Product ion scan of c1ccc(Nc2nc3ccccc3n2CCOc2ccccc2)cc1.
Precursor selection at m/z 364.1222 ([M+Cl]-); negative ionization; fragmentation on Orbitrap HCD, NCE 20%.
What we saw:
#  mass/charge  norm. int.
1  93.034  100
2  234.103  32
3  328.144  15
